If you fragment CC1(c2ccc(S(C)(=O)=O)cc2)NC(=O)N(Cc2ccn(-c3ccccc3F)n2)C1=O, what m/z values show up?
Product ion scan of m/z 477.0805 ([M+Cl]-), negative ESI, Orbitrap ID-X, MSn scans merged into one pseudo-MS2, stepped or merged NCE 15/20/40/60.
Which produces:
large [above 30% of base peak]: [155.0168; 224.0387; 441.1048]
medium [5-30%]: [63.9624; 78.9859; 363.0886]
small [below 5%]: [96.9598; 118.0298; 139.9936; 426.0800]
